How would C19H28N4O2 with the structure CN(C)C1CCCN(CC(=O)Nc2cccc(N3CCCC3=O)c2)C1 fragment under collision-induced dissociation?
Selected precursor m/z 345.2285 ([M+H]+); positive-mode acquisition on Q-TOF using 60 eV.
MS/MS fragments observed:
80.0495 / 6, 84.0814 / 16, 96.0816 / 100, 133.0768 / 7, 160.0770 / 6, 177.1045 / 7, 189.1030 / 42, 203.0830 / 6
Collision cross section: 182.9
